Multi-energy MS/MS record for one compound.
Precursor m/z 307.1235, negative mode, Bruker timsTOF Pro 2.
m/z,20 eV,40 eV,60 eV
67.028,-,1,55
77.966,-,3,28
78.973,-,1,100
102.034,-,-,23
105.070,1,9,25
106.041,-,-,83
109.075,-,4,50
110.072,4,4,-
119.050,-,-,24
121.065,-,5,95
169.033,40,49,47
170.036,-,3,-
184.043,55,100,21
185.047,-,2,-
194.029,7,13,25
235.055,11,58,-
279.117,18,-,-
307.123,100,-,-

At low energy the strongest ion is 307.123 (C14H19N4O2S-), but at high energy 78.973 (HNO2S-) outgrows it.
Question: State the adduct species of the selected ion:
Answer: [M-H]-
Question: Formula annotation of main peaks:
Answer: 184.043 C8H10NO2S-; 169.033 C8H9O2S-; 109.075 C6H9N2-; 106.041 C5H4N3-; 105.070 C8H9-; 78.973 HNO2S-; 77.966 NO2S-; 67.028 C3H3N2-
Question: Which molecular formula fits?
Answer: C14H20N4O2S
Question: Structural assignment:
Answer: CCc1ccccc1S(=O)(=O)NCc1cn(C(C)C)nn1
